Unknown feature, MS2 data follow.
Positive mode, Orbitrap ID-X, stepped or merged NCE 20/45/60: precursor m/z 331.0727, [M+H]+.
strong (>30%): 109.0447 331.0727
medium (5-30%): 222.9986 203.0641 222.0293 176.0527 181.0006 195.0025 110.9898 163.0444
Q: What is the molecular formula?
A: C17H15FN2S2
Q: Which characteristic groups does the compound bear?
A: thioether, benzene ring, thiophene, pyrimidine, aryl fluoride
Q: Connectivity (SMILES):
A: Cc1nc(SCc2ccc(F)cc2)c2c3c(sc2n1)CCC3
Q: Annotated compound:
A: 4-[(4-fluorobenzyl)sulfanyl]-2-methyl-6,7-dihydro-5H-cyclopenta[4,5]thieno[2,3-d]pyrimidine
